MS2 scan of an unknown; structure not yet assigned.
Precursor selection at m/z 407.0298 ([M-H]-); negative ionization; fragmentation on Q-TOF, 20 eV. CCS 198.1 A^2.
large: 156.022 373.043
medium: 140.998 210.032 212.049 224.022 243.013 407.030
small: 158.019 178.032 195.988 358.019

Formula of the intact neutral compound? C18H17ClN2O3S2. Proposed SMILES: COc1ccc(NC(=O)C(C)SCc2csc(-c3ccco3)n2)cc1Cl.
